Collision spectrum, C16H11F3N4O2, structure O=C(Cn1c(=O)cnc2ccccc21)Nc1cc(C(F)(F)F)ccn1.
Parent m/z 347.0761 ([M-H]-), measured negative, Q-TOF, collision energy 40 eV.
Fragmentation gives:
ABUNDANT (>30%) | 131.062	145.041	161.033	159.057
LESS ABUNDANT (5-30%) | 129.046	185.036	117.045	104.050
CCS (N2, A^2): 175.2
